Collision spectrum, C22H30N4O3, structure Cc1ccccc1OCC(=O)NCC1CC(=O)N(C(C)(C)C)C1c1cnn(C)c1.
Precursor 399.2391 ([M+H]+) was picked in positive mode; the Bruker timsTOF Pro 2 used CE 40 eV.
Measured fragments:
95.061 [5] 96.045 [6] 121.065 [5] 121.077 [11] 133.077 [24] 135.092 [9]
149.072 [5] 150.103 [5] 160.088 [4] 161.072 [36] 166.098 [16] 178.098 [100]
Collision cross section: 196.0
